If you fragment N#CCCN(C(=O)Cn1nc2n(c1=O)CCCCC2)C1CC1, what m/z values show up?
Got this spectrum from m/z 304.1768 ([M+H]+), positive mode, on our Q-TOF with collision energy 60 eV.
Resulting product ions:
mz = [166.0982, 96.0813, 94.0654, 81.0574, 80.0503, 79.0542, 77.0386, 69.0700];
h = [39, 100, 5, 5, 2, 9, 5, 16];
CCS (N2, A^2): 166.5
